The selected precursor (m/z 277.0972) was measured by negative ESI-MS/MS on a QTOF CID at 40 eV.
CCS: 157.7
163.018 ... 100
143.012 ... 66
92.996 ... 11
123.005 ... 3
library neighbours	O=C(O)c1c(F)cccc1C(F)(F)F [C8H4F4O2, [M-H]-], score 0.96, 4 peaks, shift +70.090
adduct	[M-H]-
formula	C12H14F4N2O
name	N-(1-aminopropan-2-yl)-3-fluoro-N-methyl-5-(trifluoromethyl)benzamide
smiles	CC(CN)N(C)C(=O)c1cc(F)cc(C(F)(F)F)c1
